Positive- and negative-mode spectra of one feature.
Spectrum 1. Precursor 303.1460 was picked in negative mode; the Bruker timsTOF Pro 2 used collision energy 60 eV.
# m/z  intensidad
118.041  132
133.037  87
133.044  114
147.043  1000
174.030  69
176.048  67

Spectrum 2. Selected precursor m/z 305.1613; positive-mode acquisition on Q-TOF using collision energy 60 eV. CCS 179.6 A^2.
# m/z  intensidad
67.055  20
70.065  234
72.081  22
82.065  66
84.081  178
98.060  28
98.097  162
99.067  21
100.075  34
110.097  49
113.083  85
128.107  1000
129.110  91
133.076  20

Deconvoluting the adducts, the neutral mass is 304.1533 from 303.1460 as [M-H]-; 304.1540 from 305.1613 as [M+H]+.
formula: C15H20N4O3
fragments: from the [M-H]- precursor, 176.048 C8H6N3O2-, 174.030 C8H4N3O2-, 118.041 C6H4N3-
smiles: CC1CN(C(C)C(=O)Nc2ccc3[nH]c(=O)[nH]c3c2)CCO1
